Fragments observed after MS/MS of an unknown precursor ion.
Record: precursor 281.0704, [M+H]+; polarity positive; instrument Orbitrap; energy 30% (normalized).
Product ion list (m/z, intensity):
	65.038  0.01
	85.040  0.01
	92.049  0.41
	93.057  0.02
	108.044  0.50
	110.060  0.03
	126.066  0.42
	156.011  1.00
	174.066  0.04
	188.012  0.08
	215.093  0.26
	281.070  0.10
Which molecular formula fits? C11H12N4O3S
Predicted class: Benzenoids > Benzene and substituted derivatives > Benzenesulfonamides
functional_groups: methoxy; aniline nitrogen; sulfonamide; benzene ring; pyrimidine
Library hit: sulfamonomethoxine
Can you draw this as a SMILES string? COc1cc(NS(=O)(=O)c2ccc(N)cc2)ncn1
